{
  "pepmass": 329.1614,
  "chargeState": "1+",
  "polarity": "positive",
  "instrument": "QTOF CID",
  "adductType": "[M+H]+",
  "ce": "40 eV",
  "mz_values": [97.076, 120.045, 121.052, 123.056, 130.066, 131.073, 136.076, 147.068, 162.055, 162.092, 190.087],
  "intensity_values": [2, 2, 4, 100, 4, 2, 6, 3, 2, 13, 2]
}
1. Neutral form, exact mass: 328.1535
2. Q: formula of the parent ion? C17H21N4O3+
3. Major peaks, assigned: 162.092 C10H12NO+; 147.068 C7H7N4+; 136.076 C8H10NO+; 130.066 C9H8N+; 123.056 C6H7N2O+
4. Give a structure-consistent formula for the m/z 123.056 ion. C6H7N2O+
5. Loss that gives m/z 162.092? C7H9N3O2
6. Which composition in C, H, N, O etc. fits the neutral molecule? C17H20N4O3
7. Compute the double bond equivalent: 10
8. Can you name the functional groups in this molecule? amide; lactam; methoxy; benzene ring; pyrazole
9. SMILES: COc1ccccc1N1CCC(NC(=O)c2c(C)cnn2C)C1=O
